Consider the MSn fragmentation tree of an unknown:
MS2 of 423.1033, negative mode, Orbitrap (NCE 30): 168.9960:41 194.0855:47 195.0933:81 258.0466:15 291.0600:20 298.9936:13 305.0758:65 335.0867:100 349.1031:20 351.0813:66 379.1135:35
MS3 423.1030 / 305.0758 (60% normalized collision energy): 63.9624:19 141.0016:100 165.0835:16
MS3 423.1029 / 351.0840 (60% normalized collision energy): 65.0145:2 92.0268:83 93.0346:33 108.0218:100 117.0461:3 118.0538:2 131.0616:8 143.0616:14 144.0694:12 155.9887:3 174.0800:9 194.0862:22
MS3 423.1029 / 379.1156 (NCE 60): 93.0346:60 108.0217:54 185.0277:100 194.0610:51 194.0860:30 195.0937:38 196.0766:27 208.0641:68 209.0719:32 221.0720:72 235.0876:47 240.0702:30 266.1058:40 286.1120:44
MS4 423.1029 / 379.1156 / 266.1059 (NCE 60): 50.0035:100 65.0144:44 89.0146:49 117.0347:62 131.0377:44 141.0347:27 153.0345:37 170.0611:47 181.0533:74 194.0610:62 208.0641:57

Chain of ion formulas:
C19H20FN2O6S-, minus C3H4O2 gives C16H16FN2O4S-
C19H20FN2O6S-, minus CO2 gives C18H20FN2O4S-
Adduct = [M-H]-
Formula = C19H21FN2O6S
Smiles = c1c(F)cc(N2CCOCC2)cc1NS(=O)(=O)c1ccc(OCC)c(C(=O)O)c1
